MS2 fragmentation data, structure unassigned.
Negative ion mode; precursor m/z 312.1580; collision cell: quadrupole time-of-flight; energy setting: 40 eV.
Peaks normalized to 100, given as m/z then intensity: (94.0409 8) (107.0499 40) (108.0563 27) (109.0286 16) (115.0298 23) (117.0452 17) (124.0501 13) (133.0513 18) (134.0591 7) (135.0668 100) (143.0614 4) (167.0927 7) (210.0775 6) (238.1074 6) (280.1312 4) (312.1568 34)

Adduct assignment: [M-H]-. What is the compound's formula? C15H19N7O. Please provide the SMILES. COC1CN(Cc2ccc3c(c2)nnn3C)CC1c1c[nH]nn1.
